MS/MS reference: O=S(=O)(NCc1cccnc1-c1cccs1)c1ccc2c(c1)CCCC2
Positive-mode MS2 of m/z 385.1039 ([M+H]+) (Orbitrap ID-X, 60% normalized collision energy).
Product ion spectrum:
174.037:1.00
130.065:0.24
173.029:0.24
157.076:0.16
147.026:0.09
189.048:0.06
172.021:0.04
156.068:0.04
141.057:0.04
91.054:0.03
159.091:0.02
